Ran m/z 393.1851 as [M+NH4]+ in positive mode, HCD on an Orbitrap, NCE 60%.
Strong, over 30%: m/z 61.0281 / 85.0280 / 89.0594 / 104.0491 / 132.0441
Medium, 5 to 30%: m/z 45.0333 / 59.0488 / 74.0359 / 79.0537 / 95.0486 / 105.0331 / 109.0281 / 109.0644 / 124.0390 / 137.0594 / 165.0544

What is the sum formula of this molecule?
C16H25NO9
What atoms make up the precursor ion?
C16H29N2O9+
MS2 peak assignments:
132.0441 C8H6NO+; 104.0491 C7H6N+; 61.0281 C2H5O2+
From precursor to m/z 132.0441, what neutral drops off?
C8H23NO8
Identify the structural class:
Organic oxygen compounds / Organooxygen compounds
Biosynthetic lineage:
Amino acids and Peptides > Amino acid glycosides
Putative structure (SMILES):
C1(O)C(OC2CC(OC)C(OC)C(O)C2=CC#N)OC(CO)C(O)C1O
Name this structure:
Simmondsin
Organisms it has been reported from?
Simmondsia chinensis
